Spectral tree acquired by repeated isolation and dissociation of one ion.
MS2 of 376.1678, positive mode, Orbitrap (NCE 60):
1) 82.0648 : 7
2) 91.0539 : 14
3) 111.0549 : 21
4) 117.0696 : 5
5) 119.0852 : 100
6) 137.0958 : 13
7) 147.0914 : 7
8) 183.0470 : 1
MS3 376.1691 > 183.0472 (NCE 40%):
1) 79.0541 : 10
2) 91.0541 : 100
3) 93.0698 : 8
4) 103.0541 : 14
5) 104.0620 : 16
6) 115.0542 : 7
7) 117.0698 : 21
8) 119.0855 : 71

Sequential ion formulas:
C19H26N3O3S+ -(C10H15N3O)-> C9H11O2S+
Fragmented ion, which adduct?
[M+H]+
Suggest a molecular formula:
C19H25N3O3S
SMILES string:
Cc1cnc(OC2CCN(S(=O)(=O)c3c(C)cc(C)cc3C)CC2)nc1
